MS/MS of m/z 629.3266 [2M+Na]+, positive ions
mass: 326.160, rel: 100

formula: C15H21N5O2
fragments: 326.160 C15H21N5NaO2+
instrument: Bruker timsTOF Pro 2
collision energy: 20 eV
ccs: 245.9
